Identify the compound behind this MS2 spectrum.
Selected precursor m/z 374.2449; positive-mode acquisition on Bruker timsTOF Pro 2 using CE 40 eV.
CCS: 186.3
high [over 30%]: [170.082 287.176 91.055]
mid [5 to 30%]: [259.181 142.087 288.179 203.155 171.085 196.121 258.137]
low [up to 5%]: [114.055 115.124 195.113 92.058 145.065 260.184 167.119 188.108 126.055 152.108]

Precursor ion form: [M+H]+. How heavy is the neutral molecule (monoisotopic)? 373.2365. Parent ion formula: C21H32N3O3+. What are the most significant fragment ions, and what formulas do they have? 287.176 C17H23N2O2+, 259.181 C16H23N2O+, 170.082 C8H12NO3+, 142.087 C7H12NO2+, 91.055 C7H7+. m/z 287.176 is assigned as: C17H23N2O2+. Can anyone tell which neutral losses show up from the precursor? C4H9NO (morpholine) to 287.176. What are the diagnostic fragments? 91.055 = benzyl/tropylium. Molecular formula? C21H31N3O3. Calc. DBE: 8. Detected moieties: amide, tertiary amine, benzene ring, piperazine, morpholine. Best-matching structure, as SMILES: CCC1CN(C(=O)CCC(=O)N2CCOCC2)CCN1Cc1ccccc1.
